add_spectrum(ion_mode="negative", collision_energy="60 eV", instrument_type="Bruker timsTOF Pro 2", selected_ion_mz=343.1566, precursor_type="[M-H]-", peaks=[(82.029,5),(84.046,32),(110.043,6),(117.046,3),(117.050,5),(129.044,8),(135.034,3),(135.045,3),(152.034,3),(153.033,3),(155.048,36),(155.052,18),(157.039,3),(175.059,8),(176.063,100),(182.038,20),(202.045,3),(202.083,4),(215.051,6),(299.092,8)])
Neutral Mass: 344.1649
Fragments: 176.063 C9H7FN3-, 175.059 C11H8FO-, 135.045 C8H7O2-, 110.043 C6H5FN-, 84.046 C4H6NO-, 82.029 C4H4NO-
Formula: C18H21FN4O2
Rdbe: 10
Smiles: CC(C)C(C(=O)Nc1ccc(-n2cccn2)c(F)c1)N1CCCC1=O
